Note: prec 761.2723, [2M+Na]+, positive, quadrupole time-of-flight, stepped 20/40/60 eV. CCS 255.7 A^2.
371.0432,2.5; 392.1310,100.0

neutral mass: 369.1413
formula: C16H18F3N5O2
rdbe: 9
